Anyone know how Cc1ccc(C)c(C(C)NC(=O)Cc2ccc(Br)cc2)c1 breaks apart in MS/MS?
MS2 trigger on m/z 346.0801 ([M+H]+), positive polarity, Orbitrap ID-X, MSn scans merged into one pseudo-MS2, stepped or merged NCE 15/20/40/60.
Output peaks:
<peaks>
- 77.0385 <10>
- 79.0541 <8>
- 89.0386 <16>
- 90.0464 <18>
- 91.0541 <29>
- 105.0698 <31>
- 115.0542 <14>
- 117.0698 <14>
- 131.0855 <14>
- 133.1011 <100>
- 168.9648 <56>
- 213.9864 <36>
</peaks>
